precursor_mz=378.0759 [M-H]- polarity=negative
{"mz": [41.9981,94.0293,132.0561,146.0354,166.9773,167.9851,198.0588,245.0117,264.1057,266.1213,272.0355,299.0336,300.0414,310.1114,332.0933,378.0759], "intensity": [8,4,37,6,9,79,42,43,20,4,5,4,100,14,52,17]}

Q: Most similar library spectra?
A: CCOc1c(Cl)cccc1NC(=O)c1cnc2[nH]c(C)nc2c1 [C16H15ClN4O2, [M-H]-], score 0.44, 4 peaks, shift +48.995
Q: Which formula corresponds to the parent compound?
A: C19H14ClN5O2
Q: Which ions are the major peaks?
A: 300.0414 C14H9ClN4O2-, 245.0117 C12H6ClN2O2-, 167.9851 C7H3ClNO2-, 132.0561 C7H6N3-, 41.9981 CNO-
Q: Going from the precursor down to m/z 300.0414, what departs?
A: C5H4N
Q: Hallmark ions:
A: 41.9981 = cyanate
Q: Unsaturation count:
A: 15
Q: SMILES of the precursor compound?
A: Cc1[nH]nc2ncc(C(=O)Nc3ccc(Oc4ccncc4)c(Cl)c3)cc12
Q: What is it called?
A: N-[3-chloro-4-(pyridin-4-yloxy)phenyl]-3-methyl-2H-pyrazolo[3,4-b]pyridine-5-carboxamide
Q: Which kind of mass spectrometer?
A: Orbitrap ID-X
Q: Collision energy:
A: NCE 45
